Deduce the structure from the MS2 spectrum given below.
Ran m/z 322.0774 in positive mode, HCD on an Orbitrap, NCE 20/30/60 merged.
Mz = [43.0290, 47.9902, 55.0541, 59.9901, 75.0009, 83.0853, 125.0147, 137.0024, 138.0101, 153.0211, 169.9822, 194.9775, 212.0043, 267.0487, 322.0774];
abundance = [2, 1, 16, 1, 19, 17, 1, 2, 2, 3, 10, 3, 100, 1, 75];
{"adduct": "[M+H]+", "formula": "C15H16ClN3OS", "smiles": "O=C(Nc1nnc(-c2ccccc2Cl)s1)C1CCCCC1"}
